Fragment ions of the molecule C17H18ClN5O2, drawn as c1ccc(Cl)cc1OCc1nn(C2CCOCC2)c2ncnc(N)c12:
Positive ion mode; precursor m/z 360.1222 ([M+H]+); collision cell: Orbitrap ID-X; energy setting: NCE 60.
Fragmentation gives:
strong (>30%): 149.069 [C6H7N5+] 148.061 [C6H6N5+]
medium (5-30%): 202.109 [C10H12N5+] 150.077 [C6H8N5+] 162.077 [C7H8N5+] 185.082 [C10H9N4+] 120.055 67.054 [C5H7+] 122.058 174.077 [C8H8N5+] 176.093 [C8H10N5+] 233.127 83.049 [C5H7O+] 85.064 [C5H9O+]
weak (<5%): 93.044 57.070 [C4H9+]
